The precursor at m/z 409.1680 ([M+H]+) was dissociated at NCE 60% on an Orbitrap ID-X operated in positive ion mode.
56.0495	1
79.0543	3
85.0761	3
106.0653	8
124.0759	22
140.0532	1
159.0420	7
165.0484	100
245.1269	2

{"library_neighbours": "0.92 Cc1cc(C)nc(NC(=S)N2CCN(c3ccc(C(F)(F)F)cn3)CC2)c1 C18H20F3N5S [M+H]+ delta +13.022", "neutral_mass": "408.1596", "candidate_formulas": "C23H25N2O3P (+1.1 ppm), C20H26FN2O4P (-1.7 ppm), C20H23F3N4S (+2.9 ppm), C17H27F2N2O5P (-4.5 ppm), C15H24N10S2 (-4.8 ppm); 79 CHNOPSFCl formulas within 5 ppm", "formula": "C20H23F3N4S", "smiles": "Cc1cc(C)nc(NC(=S)N2CCN(Cc3ccc(C(F)(F)F)cc3)CC2)c1"}
